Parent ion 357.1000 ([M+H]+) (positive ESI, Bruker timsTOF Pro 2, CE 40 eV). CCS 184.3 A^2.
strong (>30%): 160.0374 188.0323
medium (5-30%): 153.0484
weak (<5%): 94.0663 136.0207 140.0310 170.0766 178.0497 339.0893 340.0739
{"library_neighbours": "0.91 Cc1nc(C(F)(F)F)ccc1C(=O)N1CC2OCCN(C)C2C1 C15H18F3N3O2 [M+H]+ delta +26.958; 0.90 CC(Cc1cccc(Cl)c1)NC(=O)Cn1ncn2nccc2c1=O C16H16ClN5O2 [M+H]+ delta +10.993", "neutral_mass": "356.0919", "formula": "C15H15F3N4OS", "smiles": "Cc1ncc(C(F)(F)F)cc1C(=O)Nc1nc2c(s1)CC(N)CC2"}
